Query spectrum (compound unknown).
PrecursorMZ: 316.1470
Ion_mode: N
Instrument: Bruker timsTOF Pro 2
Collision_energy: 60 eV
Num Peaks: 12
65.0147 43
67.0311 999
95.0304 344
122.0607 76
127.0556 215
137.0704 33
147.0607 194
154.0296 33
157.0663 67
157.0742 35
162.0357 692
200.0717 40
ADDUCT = [M-H]-
FORMULA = C17H20FN3O2
GROUPS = amide, benzene ring, pyrazole, aryl fluoride
SMILES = CC(C(=O)NC1(c2ccc(F)cc2)CCOCC1)n1cccn1
